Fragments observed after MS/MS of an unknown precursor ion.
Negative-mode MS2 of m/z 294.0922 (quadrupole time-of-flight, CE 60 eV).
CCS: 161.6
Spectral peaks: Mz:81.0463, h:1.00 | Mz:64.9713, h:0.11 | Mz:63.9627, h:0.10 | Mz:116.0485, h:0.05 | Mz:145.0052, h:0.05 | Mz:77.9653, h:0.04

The [M-H]- assignment implies a neutral mass of 294.0922 + 1.0073 = 295.0995 Da.
35 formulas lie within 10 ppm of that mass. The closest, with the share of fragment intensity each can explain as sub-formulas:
C13H17N3O3S +1.4 ppm, 100%
C10H18FN3O4S -2.5 ppm, 100%
C11H22NO4PS -4.2 ppm, 100%
C10H15F2N3O5 +5.1 ppm, 81%
Coverage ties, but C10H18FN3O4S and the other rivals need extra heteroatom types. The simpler C13H17N3O3S is right (+1.4 ppm; RDBE 7).
Main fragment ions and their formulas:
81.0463 C4H5N2-, loss of C9H11NO3S
77.9653 NO2S-, loss of C13H16N2O
64.9713 HO2S-, loss of C13H15N3O
63.9627 O2S-, loss of C13H16N3O
Structural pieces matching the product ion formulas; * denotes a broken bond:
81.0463 *c1cn(C)cn1
77.9653 *NS(*)(=O)=O
Final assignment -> N-{[4-(2-hydroxyethyl)phenyl]methyl}-1-methyl-1H-imidazole-4-sulfonamide, C13H17N3O3S, Cn1cnc(S(=O)(=O)NCc2ccc(CCO)cc2)c1
